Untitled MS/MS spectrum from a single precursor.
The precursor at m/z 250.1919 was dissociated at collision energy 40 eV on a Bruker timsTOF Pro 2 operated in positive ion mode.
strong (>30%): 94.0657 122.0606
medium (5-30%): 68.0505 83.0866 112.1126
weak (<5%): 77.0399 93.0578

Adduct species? [M+H]+. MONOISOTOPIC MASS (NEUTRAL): 249.1841. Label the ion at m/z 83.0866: C6H11+. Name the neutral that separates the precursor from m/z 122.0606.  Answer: C7H16N2. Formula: C14H23N3O. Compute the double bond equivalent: 5. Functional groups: secondary amine. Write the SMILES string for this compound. CC1CCNCCC1NCc1cnc(C2CC2)o1.
